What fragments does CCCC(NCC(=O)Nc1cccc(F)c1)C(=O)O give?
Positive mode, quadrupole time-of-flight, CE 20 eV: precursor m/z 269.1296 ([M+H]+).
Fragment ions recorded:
small peaks, below 5%: 88.040 [C3H6NO2+], 269.130 [C13H18FN2O3+] | mid-size peaks, 5-30%: 102.092 [C5H12NO+], 166.104 | big peaks, above 30% of base peak: 223.125 [C12H16FN2O+], 130.087 [C6H12NO2+], 84.082 [C5H10N+]
